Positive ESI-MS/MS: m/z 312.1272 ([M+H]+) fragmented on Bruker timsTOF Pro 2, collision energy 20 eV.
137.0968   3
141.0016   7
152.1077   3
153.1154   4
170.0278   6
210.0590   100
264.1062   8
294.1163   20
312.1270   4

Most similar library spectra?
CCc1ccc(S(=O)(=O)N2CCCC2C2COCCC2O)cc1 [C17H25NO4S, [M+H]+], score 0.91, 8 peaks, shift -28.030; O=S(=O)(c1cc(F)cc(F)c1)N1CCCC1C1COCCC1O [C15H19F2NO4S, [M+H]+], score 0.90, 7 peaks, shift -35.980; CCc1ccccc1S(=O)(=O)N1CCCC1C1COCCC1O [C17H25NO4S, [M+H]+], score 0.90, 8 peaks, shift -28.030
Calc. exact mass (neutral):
311.1191
Candidate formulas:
C8H21N7O2S2 (+0.3 ppm), C15H21NO4S (+2.6 ppm), C18H18ClN3 (+3.2 ppm), C10H19F2N5O2S (-9.1 ppm), C8H13F4N9 (-9.9 ppm); 35 CHNOPSFCl formulas within 10 ppm
Which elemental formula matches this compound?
C15H21NO4S
Enter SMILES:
C1CCC(C2COCCC2O)N1S(=O)(=O)c1ccccc1
